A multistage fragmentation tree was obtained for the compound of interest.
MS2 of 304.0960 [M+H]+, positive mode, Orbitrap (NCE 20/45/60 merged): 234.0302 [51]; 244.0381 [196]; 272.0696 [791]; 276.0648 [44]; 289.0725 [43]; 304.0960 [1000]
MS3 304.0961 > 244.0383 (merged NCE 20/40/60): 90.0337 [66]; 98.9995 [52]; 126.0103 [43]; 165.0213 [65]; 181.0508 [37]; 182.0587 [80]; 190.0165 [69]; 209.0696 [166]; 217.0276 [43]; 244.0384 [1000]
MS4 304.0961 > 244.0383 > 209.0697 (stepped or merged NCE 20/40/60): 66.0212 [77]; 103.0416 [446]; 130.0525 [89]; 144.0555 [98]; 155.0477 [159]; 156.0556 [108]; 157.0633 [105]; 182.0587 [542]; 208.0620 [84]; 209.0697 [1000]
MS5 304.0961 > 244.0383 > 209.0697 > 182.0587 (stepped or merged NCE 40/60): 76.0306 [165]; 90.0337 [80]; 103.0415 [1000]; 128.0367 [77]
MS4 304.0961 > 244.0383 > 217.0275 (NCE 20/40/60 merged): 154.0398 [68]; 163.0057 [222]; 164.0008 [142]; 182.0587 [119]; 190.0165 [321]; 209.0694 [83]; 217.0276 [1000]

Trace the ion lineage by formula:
C14H15ClN5O+ -(C3H8O)-> C11H7ClN5+ -(Cl)-> C11H7N5+ -(CHN)-> C10H6N4+
C14H15ClN5O+ -(C3H8O)-> C11H7ClN5+ -(CHN)-> C10H6ClN4+
Deduce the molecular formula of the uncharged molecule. C14H14ClN5O
SMILES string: CCn1cnc2c(Nc3cc(Cl)ccc3OC)ncnc21
